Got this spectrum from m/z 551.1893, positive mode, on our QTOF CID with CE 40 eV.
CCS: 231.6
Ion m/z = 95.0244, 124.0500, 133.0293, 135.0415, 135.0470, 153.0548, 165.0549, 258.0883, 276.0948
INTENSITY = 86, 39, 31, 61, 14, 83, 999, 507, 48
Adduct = [2M+H]+
Neutral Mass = 275.0906
Formula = C13H13N3O4
Fragments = 258.0883 C13H12N3O3+; 165.0549 C9H9O3+; 95.0244 C4H3N2O+
Smiles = n1cc(C(=O)NCc2ccc(OC)c(C(=O)O)c2)c[nH]1
Name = 2-methoxy-5-{[(1H-pyrazol-4-yl)formamido]methyl}benzoic acid
